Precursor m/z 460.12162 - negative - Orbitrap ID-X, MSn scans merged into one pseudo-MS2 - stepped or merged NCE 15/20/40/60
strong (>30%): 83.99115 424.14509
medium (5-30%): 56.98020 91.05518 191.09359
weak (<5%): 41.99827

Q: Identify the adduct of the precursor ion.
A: [M+Cl]-
Q: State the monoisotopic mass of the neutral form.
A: 425.1522
Q: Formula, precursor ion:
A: C21H23ClN5O3S-
Q: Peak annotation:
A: 424.14509 C21H22N5O3S-; 191.09359 C9H11N4O-; 91.05518 C7H7-; 83.99115 C3H2NS-
Q: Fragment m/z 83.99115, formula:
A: C3H2NS-
Q: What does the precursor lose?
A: ClH (hydrogen chloride) to 424.14509
Q: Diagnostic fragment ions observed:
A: 41.99827 = cyanate
Q: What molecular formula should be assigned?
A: C21H23N5O3S
Q: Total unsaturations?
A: 13
Q: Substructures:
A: carboxylic acid; amide; benzene ring; piperidine; thiazole
Q: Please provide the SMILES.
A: n1nn(CCc2ccccc2)cc1CC1(C(=O)O)CCN(C(=O)c2cncs2)CC1
